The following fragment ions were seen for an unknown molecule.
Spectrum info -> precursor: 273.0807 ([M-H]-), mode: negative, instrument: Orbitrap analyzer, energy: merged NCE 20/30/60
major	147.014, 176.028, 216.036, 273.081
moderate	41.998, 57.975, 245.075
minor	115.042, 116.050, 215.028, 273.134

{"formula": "C13H14N4OS", "smiles": "c1cccc(-c2nnsc2NC(=O)C2CCCN2)c1"}
